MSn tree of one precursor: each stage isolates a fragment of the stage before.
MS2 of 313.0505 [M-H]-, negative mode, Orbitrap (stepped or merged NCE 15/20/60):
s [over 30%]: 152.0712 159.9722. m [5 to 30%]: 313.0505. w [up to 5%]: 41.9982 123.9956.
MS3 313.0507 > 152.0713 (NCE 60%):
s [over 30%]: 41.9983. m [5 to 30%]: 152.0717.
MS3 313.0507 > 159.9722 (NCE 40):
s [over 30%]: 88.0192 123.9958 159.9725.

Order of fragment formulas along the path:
C14H15Cl2N2O2- -(C6H5Cl2N)-> C8H10NO2-
C14H15Cl2N2O2- -(C8H11NO2)-> C6H4Cl2N-
Q: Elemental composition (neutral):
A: C14H16Cl2N2O2
Q: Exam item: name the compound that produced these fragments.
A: Lu AF21934
Q: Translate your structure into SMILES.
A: NC(=O)C1CCCCC1C(=O)Nc1ccc(Cl)c(Cl)c1
